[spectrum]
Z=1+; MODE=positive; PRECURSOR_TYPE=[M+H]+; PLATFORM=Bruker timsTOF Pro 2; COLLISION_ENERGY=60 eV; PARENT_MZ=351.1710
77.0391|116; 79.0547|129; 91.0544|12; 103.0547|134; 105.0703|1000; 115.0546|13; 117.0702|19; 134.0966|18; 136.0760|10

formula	C21H22N2O3
groups	amide, lactam, benzene ring
smiles	O=C1CC(C(=O)N2CCOc3ccccc32)CN1CCc1ccccc1
